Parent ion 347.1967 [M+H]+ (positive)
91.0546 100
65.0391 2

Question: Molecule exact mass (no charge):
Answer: 346.1893
Question: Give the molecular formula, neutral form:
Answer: C19H26N2O4
Question: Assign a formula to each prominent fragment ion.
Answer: 91.0546 C7H7+
Question: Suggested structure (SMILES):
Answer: COC(=O)C(C)NC(=O)C1CN(Cc2ccccc2)CC12CCOC2
Question: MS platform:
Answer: Bruker timsTOF Pro 2
Question: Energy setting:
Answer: 60 eV
Question: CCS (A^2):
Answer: 186.8
